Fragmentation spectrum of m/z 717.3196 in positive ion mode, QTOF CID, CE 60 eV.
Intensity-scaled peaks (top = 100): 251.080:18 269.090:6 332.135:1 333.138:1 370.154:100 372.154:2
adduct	[2M+Na]+
formula	C18H22FN3O3
fragments	370.154 C18H22FN3NaO3+
rdbe	9
smiles	CC(C)c1cccc(-n2cc(O)c(C(=O)N3CC(F)CC3CO)n2)c1
name	3-[(2S,4S)-4-fluoro-2-(hydroxymethyl)pyrrolidine-1-carbonyl]-1-[3-(propan-2-yl)phenyl]-1H-pyrazol-4-ol
